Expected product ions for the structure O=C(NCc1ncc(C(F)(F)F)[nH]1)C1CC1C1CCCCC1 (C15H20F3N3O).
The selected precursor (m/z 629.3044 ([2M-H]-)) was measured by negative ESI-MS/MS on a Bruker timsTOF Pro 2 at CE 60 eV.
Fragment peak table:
major (>30%): 314.1487
moderate (5-30%): 165.0281 166.1236
minor (<5%): 135.0165
Ion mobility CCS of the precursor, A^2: 240.9
